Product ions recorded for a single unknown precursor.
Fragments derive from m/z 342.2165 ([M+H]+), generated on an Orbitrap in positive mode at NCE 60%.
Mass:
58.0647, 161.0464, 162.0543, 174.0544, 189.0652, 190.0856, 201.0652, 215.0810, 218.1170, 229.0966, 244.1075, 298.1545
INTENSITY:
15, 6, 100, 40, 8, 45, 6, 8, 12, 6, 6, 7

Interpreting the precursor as [M+H]+ gives M = 342.2165 - 1.0073, i.e. 341.2092 Da.
Q: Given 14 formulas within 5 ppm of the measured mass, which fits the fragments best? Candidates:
C10H25F2N9O2 -2.1 ppm, 41%
C20H27N3O2 -3.2 ppm, 100%
C12H29ClFN7O -4.1 ppm, 59%
The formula C20H27N3O2 best accounts for the observed fragments, at -3.2 ppm and RDBE 9.
Diagnostic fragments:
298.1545 C17H20N3O2+, loss of C3H8
229.0966 C13H13N2O2+, loss of C7H15N
218.1170 C13H16NO2+, loss of C7H12N2
215.0810 C12H11N2O2+, loss of C8H17N
201.0652 C11H9N2O2+, loss of C9H19N
190.0856 C11H12NO2+, loss of C9H16N2
58.0647 C3H8N+, loss of C17H20N2O2
Substructure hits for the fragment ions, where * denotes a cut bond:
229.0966 *N(*)c1ccnc2cc(OCC)c(OCC)cc12
218.1170 *c1ccnc2cc(OCC)c(OCC)cc12
58.0647 *CN(C)C*
Annotation: CCOc1cc2nccc(N3CC4CN(C)CC4C3)c2cc1OCC, C20H27N3O2
